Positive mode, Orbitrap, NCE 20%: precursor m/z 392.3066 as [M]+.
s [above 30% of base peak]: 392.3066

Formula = C26H38N3+
Precursor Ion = C26H38N3+
